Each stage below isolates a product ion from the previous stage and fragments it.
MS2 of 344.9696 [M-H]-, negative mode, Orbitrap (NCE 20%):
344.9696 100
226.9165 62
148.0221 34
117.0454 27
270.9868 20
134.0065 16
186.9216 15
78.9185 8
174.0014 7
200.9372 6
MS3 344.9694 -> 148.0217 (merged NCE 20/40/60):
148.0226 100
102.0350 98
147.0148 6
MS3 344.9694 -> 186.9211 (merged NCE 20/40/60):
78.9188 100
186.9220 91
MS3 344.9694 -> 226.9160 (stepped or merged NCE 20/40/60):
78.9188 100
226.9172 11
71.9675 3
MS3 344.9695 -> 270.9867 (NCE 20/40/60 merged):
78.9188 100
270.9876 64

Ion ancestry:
C15H10BrN2OS- -(C7H4BrNO)-> C8H6NS-
C15H10BrN2OS- -(C9H6N2O)-> C6H4BrS-
C15H10BrN2OS- -(C7H6N2)-> C8H4BrOS-
1. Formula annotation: C15H11BrN2OS
2. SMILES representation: N#Cc1ccc(NC(=O)CSc2ccc(Br)cc2)cc1
